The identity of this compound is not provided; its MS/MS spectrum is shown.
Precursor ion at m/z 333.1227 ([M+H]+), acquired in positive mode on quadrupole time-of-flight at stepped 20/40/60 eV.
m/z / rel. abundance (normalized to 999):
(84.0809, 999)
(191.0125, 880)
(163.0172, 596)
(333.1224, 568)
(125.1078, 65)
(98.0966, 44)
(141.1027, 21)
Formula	C15H16F4N2O2
Smiles	CN(C(=O)c1ccc(F)c(C(F)(F)F)c1)C1CCCCNC1=O
